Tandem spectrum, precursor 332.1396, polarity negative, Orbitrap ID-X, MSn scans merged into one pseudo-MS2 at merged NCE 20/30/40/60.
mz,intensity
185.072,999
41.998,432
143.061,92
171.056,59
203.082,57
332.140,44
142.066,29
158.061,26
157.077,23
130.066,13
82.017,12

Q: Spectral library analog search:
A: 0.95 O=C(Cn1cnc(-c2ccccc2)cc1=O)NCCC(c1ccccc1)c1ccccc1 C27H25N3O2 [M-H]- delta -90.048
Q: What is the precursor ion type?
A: [M-H]-
Q: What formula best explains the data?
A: C20H19N3O2
Q: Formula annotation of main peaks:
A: 185.072 C11H9N2O-; 143.061 C9H7N2-; 41.998 CNO-
Q: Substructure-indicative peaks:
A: 41.998 = cyanate
Q: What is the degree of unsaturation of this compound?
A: 13
Q: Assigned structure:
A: c1ccccc1-c1cc(=O)n(CC(=O)NC(C)c2ccccc2)cn1
